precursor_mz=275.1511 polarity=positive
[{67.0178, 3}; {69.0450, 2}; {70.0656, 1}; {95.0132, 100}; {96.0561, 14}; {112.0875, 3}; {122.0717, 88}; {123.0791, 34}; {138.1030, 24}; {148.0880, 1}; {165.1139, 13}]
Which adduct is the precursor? [M+H]+. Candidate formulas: C11H19FN4O3 (-1.1 ppm), C6H20ClFN8O (+2.0 ppm), C14H18N4O2 (+3.1 ppm), C9H18F4N4O (+7.8 ppm); 13 CHNOPSFCl formulas within 10 ppm. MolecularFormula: C14H18N4O2. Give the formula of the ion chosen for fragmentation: C14H19N4O2+. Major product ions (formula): 165.1139 C8H13N4+; 138.1030 C7H12N3+; 122.0717 C6H8N3+; 96.0561 C4H6N3+; 95.0132 C5H3O2+. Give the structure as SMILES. CC(C)c1nnc2n1CCN(C(=O)c1ccoc1)C2C. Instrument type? Bruker timsTOF Pro 2. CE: 60 eV. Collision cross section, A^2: 164.1.
